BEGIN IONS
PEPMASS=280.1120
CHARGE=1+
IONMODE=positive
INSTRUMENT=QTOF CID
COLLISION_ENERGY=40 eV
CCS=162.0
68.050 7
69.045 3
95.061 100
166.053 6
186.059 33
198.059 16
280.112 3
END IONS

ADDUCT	[M+H]+
NEUTRAL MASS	279.1044
FORMULA	C11H11F2N7
RDBE	9
NAME	5-(difluoromethyl)-N-[2-(1H-pyrazol-3-yl)ethyl]-[1,2,4]triazolo[1,5-a]pyrimidin-7-amine
SMILES	FC(F)c1cc(NCCc2cc[nH]n2)n2ncnc2n1
